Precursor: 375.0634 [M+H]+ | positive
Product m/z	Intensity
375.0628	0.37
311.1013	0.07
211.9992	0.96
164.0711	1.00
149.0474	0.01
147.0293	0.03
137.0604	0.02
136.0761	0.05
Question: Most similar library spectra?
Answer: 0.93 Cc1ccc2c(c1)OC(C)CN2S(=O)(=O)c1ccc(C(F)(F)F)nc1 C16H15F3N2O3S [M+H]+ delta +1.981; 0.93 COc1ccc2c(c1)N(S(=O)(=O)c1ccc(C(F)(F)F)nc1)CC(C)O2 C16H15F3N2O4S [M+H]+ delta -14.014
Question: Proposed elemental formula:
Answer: C15H13F3N2O4S
Question: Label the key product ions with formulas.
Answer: 211.9992 C6H5F3NO2S+; 164.0711 C9H10NO2+; 136.0761 C8H10NO+
Question: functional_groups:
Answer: methoxy; aniline nitrogen; sulfonamide; benzene ring; pyridine; trifluoromethyl
Question: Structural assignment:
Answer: COc1ccc2c(c1)N(S(=O)(=O)c1ccc(C(F)(F)F)nc1)CCO2
Question: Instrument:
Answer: Bruker timsTOF Pro 2
Question: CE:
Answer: 20 eV
